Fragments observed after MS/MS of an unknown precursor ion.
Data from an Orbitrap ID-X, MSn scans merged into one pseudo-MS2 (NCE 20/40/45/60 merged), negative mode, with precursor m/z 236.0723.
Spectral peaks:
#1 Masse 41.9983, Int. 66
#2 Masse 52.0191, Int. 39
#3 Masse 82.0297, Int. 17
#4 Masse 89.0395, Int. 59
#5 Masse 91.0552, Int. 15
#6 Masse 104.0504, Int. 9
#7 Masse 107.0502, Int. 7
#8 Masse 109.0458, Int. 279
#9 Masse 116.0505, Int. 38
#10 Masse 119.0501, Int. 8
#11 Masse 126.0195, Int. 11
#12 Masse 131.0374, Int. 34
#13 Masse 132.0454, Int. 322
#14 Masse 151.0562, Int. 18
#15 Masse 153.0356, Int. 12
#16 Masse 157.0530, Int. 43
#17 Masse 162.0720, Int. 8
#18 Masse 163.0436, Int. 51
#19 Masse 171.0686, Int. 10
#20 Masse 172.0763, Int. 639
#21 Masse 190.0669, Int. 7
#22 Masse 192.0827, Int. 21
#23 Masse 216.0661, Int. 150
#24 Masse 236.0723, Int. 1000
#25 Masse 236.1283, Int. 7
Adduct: [M-H]-
Formula: C12H12FNO3
Groups: carboxylic acid; amide; benzene ring; aryl fluoride
Smiles: Cc1ccc(F)c(C(=O)NC2(C(=O)O)CC2)c1
